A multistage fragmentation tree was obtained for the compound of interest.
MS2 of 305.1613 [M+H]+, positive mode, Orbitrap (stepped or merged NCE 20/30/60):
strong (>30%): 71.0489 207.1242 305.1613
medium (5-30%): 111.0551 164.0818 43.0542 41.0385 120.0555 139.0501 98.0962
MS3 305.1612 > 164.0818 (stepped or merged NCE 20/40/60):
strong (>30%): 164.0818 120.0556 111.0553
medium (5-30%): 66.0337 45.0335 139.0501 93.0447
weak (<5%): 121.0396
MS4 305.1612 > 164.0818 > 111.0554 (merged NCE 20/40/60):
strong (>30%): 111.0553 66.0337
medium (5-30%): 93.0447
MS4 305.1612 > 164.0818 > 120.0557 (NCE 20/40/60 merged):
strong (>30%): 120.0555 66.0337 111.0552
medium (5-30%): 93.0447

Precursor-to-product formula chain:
C15H21N4O3+ -(C7H11NO2)-> C8H10N3O+ -(C3H3N)-> C5H7N2O+
C15H21N4O3+ -(C7H11NO2)-> C8H10N3O+ -(C2H4O)-> C6H6N3+
So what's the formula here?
C15H20N4O3
Give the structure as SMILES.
Cc1cncc(C(=O)N2CCN(C(=O)C3CCCO3)CC2)n1
